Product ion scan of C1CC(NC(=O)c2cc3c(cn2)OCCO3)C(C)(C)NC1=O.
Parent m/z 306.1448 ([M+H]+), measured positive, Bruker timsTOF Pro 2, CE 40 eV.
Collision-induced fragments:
136.040 | 100; 164.035 | 34; 126.093 | 25; 84.082 | 9; 154.051 | 9; 163.051 | 8; 98.098 | 4; 181.061 | 4; 83.086 | 3; 109.065 | 3; 81.071 | 2
